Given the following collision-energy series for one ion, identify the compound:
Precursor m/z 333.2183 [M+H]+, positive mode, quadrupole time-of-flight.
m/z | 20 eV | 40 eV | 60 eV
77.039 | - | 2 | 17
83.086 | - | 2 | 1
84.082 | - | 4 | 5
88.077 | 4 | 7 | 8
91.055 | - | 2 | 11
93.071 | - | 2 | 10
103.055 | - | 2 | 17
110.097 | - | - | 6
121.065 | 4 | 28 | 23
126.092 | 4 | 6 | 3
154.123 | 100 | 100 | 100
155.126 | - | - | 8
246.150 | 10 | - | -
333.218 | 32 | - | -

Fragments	154.123 C9H16NO+, 121.065 C8H9O+, 103.055 C8H7+, 93.071 C7H9+, 91.055 C7H7+, 77.039 C6H5+
Formula	C19H28N2O3
Smiles	CC(NC(=O)CC1(N2CCOCC2)CCCC1)c1cccc(O)c1
Name	N-[(1R)-1-(3-hydroxyphenyl)ethyl]-2-[1-(morpholin-4-yl)cyclopentyl]acetamide
